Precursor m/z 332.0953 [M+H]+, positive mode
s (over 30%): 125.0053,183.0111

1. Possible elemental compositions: C17H17NO4S (+0.6 ppm), C17H15ClFN3O (-2.2 ppm), C18H10FN5O (+3.3 ppm), C12H17F4NO3S (+4.5 ppm); 33 CHNOPSFCl formulas within 5 ppm
2. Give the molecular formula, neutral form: C17H17NO4S
3. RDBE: 10
4. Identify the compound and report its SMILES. Cc1ccc2c(c1)N(C(=O)COC(=O)c1ccc(C)s1)CCO2
5. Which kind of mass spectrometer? Orbitrap ID-X
6. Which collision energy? NCE 15%
